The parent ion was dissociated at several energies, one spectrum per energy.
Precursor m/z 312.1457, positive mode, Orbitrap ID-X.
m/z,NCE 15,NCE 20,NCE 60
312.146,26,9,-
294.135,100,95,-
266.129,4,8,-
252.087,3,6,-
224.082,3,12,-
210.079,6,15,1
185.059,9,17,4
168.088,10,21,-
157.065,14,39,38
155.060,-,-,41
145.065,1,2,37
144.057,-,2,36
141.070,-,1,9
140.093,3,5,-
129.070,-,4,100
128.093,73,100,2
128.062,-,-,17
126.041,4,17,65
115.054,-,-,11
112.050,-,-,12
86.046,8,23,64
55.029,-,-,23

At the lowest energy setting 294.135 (C16H16N5O+) is the base peak; at the highest, 129.070 (C10H9+) is.
adduct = [M+H]+
fragments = 294.135 C16H16N5O+; 185.059 C12H9O2+; 168.088 C6H10N5O+; 157.065 C11H9O+; 145.065 C10H9O+; 144.057 C10H8O+; 129.070 C10H9+; 128.093 C4H10N5+
formula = C16H17N5O2
smiles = CCCn1nnc(NC(=O)COc2ccc3ccccc3c2)n1
